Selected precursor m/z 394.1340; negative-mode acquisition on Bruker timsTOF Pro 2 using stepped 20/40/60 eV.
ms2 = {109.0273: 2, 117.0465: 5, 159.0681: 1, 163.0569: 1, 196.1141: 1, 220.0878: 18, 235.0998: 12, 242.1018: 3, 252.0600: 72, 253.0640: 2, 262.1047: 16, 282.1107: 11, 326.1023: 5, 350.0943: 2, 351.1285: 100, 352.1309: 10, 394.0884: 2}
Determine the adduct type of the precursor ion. [M-H]-
Looking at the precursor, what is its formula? C20H20N5O2S-
Assign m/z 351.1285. C19H19N4OS-
What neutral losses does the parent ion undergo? CHNO (isocyanic acid) to 351.1285
Elemental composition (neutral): C20H21N5O2S
What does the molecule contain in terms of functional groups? amide, urea, thioether, benzene ring
Structure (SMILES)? CC(C)C(Sc1nnc(-c2ccccc2)n1-c1ccccc1)C(=O)NC(N)=O
